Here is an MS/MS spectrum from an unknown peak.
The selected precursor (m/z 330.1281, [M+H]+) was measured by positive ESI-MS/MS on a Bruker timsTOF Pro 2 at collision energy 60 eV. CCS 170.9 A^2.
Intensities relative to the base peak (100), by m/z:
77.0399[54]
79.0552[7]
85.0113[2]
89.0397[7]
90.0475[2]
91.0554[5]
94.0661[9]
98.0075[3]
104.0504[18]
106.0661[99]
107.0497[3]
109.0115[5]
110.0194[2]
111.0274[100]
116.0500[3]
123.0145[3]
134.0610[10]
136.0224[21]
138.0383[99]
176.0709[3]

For [M+H]+ the neutral molecule weighs 330.1281 - 1.0073 = 329.1208.
formula_candidates=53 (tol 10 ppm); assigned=C17H19N3O2S; error=+3.1 ppm; rdbe=10
The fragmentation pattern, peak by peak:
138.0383 C7H8NS+, loss of C10H12N2O2
136.0224 C7H6NS+, loss of C10H14N2O2
134.0610 C8H8NO+, loss of C9H12N2OS
111.0274 C6H7S+, loss of C11H13N3O2
106.0661 C7H8N+, loss of C10H12N2O2S
104.0504 C7H6N+, loss of C10H14N2O2S
77.0399 C6H5+, loss of C11H15N3O2S; phenyl
Substructure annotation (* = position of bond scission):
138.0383 *C1CCc2ncsc2C1
136.0224 *C1CCc2ncsc2C1
106.0661 *NCc1ccc(*)cc1
104.0504 *NCc1ccc(*)cc1
Structure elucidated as c1cc(CNC(C)=O)ccc1C(=O)NC1CCc2ncsc2C1; its formula is C17H19N3O2S.
